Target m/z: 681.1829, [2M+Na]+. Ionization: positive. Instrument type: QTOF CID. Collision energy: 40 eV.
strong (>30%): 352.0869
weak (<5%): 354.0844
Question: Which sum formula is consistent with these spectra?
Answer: C14H20ClN3O2S
